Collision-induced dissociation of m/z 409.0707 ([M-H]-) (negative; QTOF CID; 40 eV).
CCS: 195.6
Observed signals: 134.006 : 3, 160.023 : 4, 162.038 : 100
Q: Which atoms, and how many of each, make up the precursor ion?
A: C18H18FN2O4S2-
Q: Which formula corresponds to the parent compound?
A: C18H19FN2O4S2
Q: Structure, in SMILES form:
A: COc1cc(F)c(S(=O)(=O)NCC(C)c2nc3ccccc3s2)cc1OC
